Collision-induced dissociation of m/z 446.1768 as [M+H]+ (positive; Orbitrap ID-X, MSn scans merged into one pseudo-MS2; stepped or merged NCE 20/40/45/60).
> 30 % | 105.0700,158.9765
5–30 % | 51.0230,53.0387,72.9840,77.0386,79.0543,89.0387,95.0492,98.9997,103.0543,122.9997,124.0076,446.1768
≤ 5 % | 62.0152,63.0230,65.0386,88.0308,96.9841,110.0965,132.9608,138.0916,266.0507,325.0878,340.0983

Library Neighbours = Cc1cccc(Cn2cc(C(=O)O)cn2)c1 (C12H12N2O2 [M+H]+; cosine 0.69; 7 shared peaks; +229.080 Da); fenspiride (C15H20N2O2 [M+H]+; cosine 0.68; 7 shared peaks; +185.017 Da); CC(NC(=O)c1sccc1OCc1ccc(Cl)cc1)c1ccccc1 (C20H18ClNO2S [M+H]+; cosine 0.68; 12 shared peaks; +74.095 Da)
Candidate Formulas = C20H30ClFN3O3P (-0.5 ppm), C18H33ClFNO6S (-1.3 ppm), C24H29Cl2N3O (+1.7 ppm), C16H30Cl2F5N3O (+2.1 ppm), C28H25F2NS (+4.4 ppm); 89 CHNOPSFCl formulas within 5 ppm
Formula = C24H29Cl2N3O
Fragments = 158.9765 C7H5Cl2+; 105.0700 C8H9+; 95.0492 C6H7O+
Class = Azaspirodecane derivatives
Smiles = O=C(NCc1ccc(C)cc1)N1CCCC2(CCN(Cc3ccc(Cl)c(Cl)c3)C2)C1
